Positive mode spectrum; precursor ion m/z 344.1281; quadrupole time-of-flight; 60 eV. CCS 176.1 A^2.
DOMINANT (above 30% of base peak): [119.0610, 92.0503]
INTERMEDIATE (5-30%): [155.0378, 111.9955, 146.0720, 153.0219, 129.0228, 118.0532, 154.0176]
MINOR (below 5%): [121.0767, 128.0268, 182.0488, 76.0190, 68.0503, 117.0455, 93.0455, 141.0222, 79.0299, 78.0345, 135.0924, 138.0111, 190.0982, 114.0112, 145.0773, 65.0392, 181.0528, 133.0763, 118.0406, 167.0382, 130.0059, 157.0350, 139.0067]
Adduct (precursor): [M+H]+. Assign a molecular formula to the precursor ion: C17H19ClN5O+. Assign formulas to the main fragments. 155.0378 C7H8ClN2+; 153.0219 C7H6ClN2+; 146.0720 C8H8N3+; 129.0228 C5H6ClN2+; 121.0767 C7H9N2+; 119.0610 C7H7N2+; 118.0532 C7H6N2+; 111.9955 C5H3ClN+. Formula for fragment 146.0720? C8H8N3+. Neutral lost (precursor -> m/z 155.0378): C10H11N3O. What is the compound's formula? C17H18ClN5O. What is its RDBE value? 11. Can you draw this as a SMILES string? O=C(c1ccnc(C2CC2)n1)N1CCN(c2ccc(Cl)cn2)CC1.
